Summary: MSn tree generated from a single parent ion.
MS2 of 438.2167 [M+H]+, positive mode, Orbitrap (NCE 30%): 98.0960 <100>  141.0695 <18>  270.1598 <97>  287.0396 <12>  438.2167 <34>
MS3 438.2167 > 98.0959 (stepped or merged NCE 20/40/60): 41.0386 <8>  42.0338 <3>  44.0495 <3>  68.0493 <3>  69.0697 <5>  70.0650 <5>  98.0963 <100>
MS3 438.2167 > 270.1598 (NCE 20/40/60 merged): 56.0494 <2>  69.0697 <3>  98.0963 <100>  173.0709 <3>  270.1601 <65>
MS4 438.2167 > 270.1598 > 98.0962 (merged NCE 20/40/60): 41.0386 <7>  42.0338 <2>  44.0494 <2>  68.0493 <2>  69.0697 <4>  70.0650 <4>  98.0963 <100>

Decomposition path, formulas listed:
C28H28N3O2+ -(C22H16N2O2)-> C6H12N+
C28H28N3O2+ -(C12H8O)-> C16H20N3O+ -(C10H8N2O)-> C6H12N+
Based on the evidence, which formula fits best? C28H27N3O2
Structure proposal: O=C(Cc1cccc2ccccc12)N1CCC(Cn2nc(-c3ccccc3)ccc2=O)CC1
Common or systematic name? 2-({1-[2-(naphthalen-1-yl)acetyl]piperidin-4-yl}methyl)-6-phenyl-2,3-dihydropyridazin-3-one
